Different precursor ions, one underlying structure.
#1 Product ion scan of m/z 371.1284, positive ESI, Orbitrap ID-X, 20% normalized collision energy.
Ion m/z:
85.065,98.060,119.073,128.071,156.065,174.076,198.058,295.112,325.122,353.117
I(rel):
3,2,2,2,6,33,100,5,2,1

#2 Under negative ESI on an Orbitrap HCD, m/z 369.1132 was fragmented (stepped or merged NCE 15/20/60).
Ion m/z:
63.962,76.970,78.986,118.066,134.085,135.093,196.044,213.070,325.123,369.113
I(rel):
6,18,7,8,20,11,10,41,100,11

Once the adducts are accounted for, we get 370.1211 from 371.1284 as [M+H]+; 370.1205 from 369.1132 as [M-H]-.
Molecular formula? C16H22N2O6S
Determine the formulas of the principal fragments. from the [M+H]+ precursor, 295.112 C14H19N2O3S+, 198.058 C9H12NO2S+, 174.076 C7H12NO4+, 156.065 C7H10NO3+
In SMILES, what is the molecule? c1cc(NS(C)(=O)=O)cc(C(C)NC(=O)C2(C(=O)O)CCOCC2)c1
